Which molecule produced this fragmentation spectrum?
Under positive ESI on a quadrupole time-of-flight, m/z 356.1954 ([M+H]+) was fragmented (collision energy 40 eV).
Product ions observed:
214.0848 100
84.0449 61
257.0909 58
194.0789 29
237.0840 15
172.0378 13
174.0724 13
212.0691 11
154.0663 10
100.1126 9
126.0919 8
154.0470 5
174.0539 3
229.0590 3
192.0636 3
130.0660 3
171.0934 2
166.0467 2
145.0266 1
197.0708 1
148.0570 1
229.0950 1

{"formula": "C18H24F3N3O", "groups": "aniline nitrogen, urea, benzene ring, pyrrolidine, trifluoromethyl", "smiles": "CC(C)N(C(=O)NC1CCN(c2ccccc2C(F)(F)F)C1)C1CC1"}
